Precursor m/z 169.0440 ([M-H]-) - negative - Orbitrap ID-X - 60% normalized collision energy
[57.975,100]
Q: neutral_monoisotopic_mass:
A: 170.0514
Q: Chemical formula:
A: C7H10N2OS
Q: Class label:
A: Diazines / Pyrimidines and pyrimidine derivatives
Q: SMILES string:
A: CCCc1cc(=O)nc(S)[nH]1
Q: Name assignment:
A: propylthiouracil
